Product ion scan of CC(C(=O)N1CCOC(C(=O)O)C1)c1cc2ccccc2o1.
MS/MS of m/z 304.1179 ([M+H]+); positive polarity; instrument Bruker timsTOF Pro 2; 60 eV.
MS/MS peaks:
over 30% | 115.0549, 117.0704, 91.0548, 145.0656
5 to 30% | 127.0551, 86.0611
up to 5% | 77.0395, 84.0453
Collision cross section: 168.7
